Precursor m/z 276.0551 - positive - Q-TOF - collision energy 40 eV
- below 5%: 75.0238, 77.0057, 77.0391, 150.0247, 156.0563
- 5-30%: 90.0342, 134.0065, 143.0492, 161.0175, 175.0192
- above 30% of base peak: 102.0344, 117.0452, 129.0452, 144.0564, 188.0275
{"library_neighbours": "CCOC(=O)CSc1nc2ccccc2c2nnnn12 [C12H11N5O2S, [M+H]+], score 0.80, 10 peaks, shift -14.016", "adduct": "[M+H]+", "formula": "C11H9N5O2S", "fragments": "77.0391 C6H5+", "groups": "ester; methoxy; thioether; benzene ring; pyrimidine", "smiles": "S(CC(=O)OC)c1nc2ccccc2c2nnnn12", "name": "methyl 2-{[1,2,3,4]tetrazolo[1,5-c]quinazolin-5-ylsulfanyl}acetate"}
